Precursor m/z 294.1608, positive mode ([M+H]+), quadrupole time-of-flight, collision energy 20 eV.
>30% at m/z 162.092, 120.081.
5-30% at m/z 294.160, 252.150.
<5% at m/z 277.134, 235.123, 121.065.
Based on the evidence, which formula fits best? C18H19N3O. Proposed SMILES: CC(=O)Nc1ccc(CCNCc2cccc(C#N)c2)cc1.
